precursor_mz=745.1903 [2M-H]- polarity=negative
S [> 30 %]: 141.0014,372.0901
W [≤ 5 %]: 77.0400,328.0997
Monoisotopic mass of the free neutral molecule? 373.0984. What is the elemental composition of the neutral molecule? C19H19NO5S. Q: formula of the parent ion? C38H37N2O10S2-. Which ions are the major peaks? 372.0901 C19H18NO5S-; 141.0014 C6H5O2S-. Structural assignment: O=C(O)C1CCN(C(=O)c2ccccc2CS(=O)(=O)c2ccccc2)C1. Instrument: Bruker timsTOF Pro 2. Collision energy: 60 eV. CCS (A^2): 256.5.
